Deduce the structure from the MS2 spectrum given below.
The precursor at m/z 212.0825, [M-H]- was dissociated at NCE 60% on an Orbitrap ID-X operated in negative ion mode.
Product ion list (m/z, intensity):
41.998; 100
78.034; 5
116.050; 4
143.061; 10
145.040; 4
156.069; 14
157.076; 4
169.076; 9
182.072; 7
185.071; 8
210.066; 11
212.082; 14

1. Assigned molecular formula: C12H11N3O
2. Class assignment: Pyrrolopyridines
3. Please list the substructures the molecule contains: lactam; pyridine
4. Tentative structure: O=C1NCCc2[nH]c(-c3ccncc3)cc21
